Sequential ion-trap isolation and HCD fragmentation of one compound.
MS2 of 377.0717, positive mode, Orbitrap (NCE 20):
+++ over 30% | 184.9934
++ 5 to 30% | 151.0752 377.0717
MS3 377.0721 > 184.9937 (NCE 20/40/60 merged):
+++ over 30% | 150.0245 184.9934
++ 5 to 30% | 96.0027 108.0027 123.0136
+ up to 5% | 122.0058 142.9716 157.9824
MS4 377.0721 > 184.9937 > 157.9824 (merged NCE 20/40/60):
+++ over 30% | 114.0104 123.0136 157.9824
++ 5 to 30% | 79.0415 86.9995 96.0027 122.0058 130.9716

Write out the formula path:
C18H18ClN2O3S+ -(C11H12O3)-> C7H6ClN2S+ -(CHN)-> C6H5ClNS+
Question: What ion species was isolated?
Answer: [M+H]+
Question: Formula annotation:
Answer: C18H17ClN2O3S
Question: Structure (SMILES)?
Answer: COc1ccc(CCC(=O)Nc2nc3ccc(Cl)cc3s2)cc1OC
